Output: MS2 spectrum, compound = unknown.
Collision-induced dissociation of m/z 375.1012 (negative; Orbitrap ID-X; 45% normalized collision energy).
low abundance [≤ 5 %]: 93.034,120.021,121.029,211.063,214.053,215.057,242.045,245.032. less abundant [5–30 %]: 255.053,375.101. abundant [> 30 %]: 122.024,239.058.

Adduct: [M-H]-
Neutral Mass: 376.1093
Fragments: 239.058 C14H9NO3-; 122.024 C6H4NO2-; 93.034 C6H5O-
Formula: C18H20N2O5S
Groups: amide, sulfonamide, benzene ring
Smiles: CCN(CC)S(=O)(=O)c1ccc(NC(=O)c2ccc3c(c2)OCO3)cc1
